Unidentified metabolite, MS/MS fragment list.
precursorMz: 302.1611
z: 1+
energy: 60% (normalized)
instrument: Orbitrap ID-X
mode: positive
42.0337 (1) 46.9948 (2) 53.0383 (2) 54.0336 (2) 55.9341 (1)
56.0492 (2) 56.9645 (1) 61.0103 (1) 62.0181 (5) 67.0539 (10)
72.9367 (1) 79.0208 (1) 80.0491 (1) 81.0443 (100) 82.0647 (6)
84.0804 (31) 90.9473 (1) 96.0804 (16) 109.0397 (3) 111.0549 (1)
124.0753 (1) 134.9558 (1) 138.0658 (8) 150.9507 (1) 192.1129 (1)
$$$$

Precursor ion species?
[M+H]+
Based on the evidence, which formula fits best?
C15H19N5O2
Give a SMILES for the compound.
Cc1ccc(OC2CCCN(C(=O)Cn3cccn3)C2)nn1
